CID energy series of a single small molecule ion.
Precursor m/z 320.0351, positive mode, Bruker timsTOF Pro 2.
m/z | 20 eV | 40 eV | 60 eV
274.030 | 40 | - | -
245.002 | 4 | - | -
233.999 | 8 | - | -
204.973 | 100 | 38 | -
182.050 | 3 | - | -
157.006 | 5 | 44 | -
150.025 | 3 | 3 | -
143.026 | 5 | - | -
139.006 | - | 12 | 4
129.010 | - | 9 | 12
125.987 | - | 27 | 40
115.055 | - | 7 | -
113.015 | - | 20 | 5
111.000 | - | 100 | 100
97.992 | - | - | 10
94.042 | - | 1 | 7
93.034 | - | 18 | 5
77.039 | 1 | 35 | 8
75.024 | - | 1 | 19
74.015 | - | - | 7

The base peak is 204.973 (C7H6ClO3S+) when the collision energy is low and 111.000 (C6H4Cl+) when it is high.
Question: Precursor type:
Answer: [M+H]+
Question: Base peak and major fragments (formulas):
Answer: 274.030 C11H13ClNO3S+; 204.973 C7H6ClO3S+; 129.010 C6H6ClO+; 113.015 C6H6Cl+; 111.000 C6H4Cl+; 93.034 C6H5O+; 77.039 C6H5+; 75.024 C6H3+
Question: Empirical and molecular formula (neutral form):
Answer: C12H14ClNO5S
Question: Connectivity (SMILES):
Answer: C=CCN(CC(=O)O)S(=O)(=O)c1ccc(Cl)cc1OC
